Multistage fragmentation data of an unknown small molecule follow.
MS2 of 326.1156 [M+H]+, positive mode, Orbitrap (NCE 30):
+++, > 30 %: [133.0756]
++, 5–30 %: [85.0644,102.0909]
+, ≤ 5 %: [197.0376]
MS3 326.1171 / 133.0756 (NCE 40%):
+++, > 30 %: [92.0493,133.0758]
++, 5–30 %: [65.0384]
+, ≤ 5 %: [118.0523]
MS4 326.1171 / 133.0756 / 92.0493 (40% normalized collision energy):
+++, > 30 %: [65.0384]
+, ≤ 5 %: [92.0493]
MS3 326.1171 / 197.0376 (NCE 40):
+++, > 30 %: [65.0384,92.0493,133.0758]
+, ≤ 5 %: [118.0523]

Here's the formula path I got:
C14H20N3O4S+, minus C6H11NO4S gives C8H9N2+, minus C2H3N gives C6H6N+
C14H20N3O4S+, minus C6H11NO2 gives C8H9N2O2S+
1. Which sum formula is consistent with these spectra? C14H19N3O4S
2. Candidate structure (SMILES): CN1c2ccccc2N(CC(=O)NCC2CCCO2)S1(=O)=O
